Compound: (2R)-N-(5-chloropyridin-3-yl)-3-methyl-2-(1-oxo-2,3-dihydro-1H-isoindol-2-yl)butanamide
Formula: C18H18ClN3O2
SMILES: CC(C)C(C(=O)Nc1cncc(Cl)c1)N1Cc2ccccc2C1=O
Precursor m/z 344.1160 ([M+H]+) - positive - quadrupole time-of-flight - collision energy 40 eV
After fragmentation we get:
- s, > 30 %: 188.108 [C12H14NO+], 134.061 [C8H8NO+]
- m, 5–30 %: 146.061 [C9H8NO+]
